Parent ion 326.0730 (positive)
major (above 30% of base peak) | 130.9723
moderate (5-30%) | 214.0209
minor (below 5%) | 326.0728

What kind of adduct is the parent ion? [M+H]+
What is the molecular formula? C14H16ClN3O2S
Annotate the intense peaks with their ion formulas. 214.0209 C8H9ClN3S+, 130.9723 C5H4ClS+
Structure, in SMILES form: O=C(CC1CCCO1)Nc1ccnn1Cc1ccc(Cl)s1
Instrument: Bruker timsTOF Pro 2
Which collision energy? 20 eV
CCS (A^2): 175.6
